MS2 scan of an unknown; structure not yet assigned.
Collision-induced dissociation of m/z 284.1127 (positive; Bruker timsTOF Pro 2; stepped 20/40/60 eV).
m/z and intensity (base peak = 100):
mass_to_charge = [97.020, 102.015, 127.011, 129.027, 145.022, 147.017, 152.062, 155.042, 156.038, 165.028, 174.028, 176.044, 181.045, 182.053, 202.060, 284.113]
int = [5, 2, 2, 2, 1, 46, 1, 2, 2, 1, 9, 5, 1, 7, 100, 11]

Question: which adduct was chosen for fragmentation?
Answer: [M+H]+
Question: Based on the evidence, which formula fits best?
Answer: C12H12F3N5
Question: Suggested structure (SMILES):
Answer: Cc1cnn(C2CN(c3nccc(C(F)(F)F)n3)C2)c1
Question: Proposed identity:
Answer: 2-[3-(4-methyl-1H-pyrazol-1-yl)azetidin-1-yl]-4-(trifluoromethyl)pyrimidine
